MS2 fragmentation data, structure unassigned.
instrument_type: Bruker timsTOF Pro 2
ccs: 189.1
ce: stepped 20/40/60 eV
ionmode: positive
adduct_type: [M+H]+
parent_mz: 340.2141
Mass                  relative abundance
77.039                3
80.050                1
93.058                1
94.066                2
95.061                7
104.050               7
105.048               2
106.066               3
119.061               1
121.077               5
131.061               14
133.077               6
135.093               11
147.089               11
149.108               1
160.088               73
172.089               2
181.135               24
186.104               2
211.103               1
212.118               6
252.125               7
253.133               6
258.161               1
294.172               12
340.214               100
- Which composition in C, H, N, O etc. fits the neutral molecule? C19H25N5O
- Unsaturation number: 10
- What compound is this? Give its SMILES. c1(N2CC(COCC)C(c3cnn(C)c3)C2)nc(C)cc(C)c1C#N
- What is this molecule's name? 2-[(3S,4R)-3-(ethoxymethyl)-4-(1-methyl-1H-pyrazol-4-yl)pyrrolidin-1-yl]-4,6-dimethylpyridine-3-carbonitrile
